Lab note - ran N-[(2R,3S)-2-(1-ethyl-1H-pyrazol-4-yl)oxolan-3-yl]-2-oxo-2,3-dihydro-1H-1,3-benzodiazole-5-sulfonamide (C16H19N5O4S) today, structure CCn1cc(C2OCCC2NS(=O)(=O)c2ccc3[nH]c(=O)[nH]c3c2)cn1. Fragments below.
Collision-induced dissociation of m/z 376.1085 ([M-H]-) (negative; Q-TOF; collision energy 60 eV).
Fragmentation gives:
m/z 132.0332|100.0 133.0407|30.6 148.0280|11.2.
Collision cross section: 180.2
